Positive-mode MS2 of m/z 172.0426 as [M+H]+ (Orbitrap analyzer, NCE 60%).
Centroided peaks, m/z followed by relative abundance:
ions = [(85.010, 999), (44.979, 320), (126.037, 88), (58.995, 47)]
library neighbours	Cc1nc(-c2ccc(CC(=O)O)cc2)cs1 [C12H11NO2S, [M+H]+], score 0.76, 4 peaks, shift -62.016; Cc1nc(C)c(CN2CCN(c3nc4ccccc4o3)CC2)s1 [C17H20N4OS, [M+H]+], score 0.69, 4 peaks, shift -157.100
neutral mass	171.0354
candidate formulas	C7H9NO2S (-0.4 ppm), C5H3F2N5 (-1.9 ppm)
formula	C7H9NO2S
neutral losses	CH2O2 (formic acid (or H2O + CO)) to 126.037
smiles	C(C(=O)O)c1nc(C)sc1C
